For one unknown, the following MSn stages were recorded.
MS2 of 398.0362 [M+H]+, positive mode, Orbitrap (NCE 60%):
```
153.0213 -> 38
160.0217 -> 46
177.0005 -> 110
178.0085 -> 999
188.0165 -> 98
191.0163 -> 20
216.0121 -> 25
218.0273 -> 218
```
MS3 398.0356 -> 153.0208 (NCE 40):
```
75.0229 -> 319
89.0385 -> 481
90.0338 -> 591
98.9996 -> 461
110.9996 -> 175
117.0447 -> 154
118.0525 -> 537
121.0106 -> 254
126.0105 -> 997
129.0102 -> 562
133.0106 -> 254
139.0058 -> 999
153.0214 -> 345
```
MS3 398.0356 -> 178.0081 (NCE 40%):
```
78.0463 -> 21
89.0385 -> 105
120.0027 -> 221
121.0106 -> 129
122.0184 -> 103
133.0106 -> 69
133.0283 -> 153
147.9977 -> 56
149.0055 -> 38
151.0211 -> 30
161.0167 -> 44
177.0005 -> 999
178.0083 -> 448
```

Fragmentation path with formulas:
C19H13ClN3O3S+ -(C12H7NO3S)-> C7H6ClN2+
{"formula": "C19H12ClN3O3S", "smiles": "Clc1ccccc1-c1noc(Cc2nc(-c3ccc4c(c3)OCO4)cs2)n1"}
